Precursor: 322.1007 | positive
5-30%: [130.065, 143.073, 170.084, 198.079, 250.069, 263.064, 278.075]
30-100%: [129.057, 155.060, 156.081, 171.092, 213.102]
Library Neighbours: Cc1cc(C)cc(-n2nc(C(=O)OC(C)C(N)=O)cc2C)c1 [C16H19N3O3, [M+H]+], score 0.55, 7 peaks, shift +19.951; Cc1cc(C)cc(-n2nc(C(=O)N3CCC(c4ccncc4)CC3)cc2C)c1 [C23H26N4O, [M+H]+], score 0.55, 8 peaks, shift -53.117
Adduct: [M+H]+
Candidate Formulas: C18H15N3OS (-0.5 ppm), C12H20ClF4NS (-2.1 ppm), C8H21FN3O5PS (+3.3 ppm); 29 CHNOPSFCl formulas within 5 ppm
Formula: C18H15N3OS
Smiles: CC(=O)N1N=C(c2cccs2)CC1c1ccc2ncccc2c1
Instrument: Orbitrap ID-X
Collision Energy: 60% (normalized)
